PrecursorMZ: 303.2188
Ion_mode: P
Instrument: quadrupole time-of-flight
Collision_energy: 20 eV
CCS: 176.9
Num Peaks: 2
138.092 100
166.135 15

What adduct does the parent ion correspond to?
[M+H]+
Molecular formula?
C17H26N4O
Assign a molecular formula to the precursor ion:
C17H27N4O+
Formula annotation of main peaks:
166.135 C9H16N3+, 138.092 C8H12NO+
In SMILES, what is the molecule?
Cc1nc(C(C)C)oc1CN1CCCCC1c1ccnn1C
